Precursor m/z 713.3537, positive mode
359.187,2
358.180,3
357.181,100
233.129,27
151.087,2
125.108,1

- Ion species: [2M+H]+
- What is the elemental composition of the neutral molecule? C20H24N2O4
- Give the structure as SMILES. COc1ccccc1OCc1ccc(C(=O)N2CC3CCN(C)C3C2)o1
- Instrument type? Bruker timsTOF Pro 2
- CE: 40 eV
- CCS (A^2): 256.9
